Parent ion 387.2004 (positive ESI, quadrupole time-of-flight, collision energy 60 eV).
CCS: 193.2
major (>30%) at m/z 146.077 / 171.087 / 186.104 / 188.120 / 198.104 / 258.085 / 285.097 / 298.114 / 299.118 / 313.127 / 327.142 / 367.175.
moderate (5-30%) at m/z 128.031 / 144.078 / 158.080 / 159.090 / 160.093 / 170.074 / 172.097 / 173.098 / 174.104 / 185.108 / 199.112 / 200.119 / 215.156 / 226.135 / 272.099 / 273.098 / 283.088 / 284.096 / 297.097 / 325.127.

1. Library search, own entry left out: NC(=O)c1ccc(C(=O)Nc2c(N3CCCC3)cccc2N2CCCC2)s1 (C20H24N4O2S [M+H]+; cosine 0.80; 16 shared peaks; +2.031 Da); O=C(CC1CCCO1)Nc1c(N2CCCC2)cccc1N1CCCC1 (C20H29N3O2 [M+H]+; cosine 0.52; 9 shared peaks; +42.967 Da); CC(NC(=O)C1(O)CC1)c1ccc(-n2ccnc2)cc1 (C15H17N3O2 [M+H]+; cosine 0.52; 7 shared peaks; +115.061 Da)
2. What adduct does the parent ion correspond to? [M+H]+
3. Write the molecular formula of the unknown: C21H24F2N4O
4. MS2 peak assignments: 313.127 C17H15F2N4+, 285.097 C15H11F2N4+, 258.085 C14H10F2N3+
5. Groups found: amide; aniline nitrogen; benzene ring; pyridine; pyrrolidine
6. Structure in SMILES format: C1CCCN1c1cccc(N2CCCC2)c1NC(=O)c1ccc(C(F)F)nc1
